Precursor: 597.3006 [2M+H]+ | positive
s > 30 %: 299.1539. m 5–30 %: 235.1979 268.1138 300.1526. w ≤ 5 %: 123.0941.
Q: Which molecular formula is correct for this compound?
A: C13H22N4O2S
Q: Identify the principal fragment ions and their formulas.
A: 299.1539 C13H23N4O2S+
Q: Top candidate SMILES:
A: CNCC1CCCN1S(=O)(=O)c1cn2c(n1)CCCC2
Q: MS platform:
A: Bruker timsTOF Pro 2
Q: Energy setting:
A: 40 eV
Q: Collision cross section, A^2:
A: 234.2
